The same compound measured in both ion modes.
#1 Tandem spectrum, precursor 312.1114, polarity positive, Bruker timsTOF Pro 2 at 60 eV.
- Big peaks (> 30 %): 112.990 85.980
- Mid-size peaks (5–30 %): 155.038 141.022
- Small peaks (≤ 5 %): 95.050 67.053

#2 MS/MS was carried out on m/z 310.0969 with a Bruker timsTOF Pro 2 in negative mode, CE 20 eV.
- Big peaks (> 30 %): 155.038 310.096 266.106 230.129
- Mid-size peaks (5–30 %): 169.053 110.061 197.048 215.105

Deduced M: 311.1041 from 312.1114 as [M+H]+; 311.1042 from 310.0969 as [M-H]-.
1. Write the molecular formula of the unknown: C14H18ClN3O3
2. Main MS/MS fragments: from the [M-H]- precursor, 266.106 C13H17ClN3O-; 230.129 C13H16N3O-; 155.038 C7H8ClN2-; 110.061 C6H8NO-
3. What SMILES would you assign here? CC(C)c1ncc(Cl)c(C(=O)NC(C)(C(=O)O)C2CC2)n1
